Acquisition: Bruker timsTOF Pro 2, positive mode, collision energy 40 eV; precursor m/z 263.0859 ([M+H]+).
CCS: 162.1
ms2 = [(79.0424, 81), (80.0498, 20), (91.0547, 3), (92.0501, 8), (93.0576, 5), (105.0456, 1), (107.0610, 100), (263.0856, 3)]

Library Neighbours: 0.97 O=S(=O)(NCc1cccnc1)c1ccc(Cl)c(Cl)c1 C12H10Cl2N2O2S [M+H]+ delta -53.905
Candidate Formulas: C13H11F5 (+2.0 ppm), C11H8F2N6 (+2.9 ppm), C13H14N2O2S (+3.9 ppm), C11H16FO4P (+6.1 ppm), C6H17ClFN4O2P (+9.4 ppm); 33 CHNOPSFCl formulas within 10 ppm
Formula: C13H14N2O2S
Fragments: 107.0610 C6H7N2+, 93.0576 C6H7N+, 92.0501 C6H6N+, 80.0498 C5H6N+, 79.0424 C5H5N+
Smiles: Cc1ccccc1S(=O)(=O)NCc1cccnc1
